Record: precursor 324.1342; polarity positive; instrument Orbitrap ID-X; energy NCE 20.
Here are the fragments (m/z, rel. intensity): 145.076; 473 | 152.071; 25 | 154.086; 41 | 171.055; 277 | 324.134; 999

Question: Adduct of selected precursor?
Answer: [M+H]+
Question: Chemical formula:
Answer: C18H17N3O3
Question: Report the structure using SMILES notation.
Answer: COc1ccc(NC(=O)c2cccn2-c2cccnc2)cc1OC
Question: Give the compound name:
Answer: N-(3,4-DIMETHOXYPHENYL)-1-(PYRIDIN-3-YL)-1H-PYRROLE-2-CARBOXAMIDE
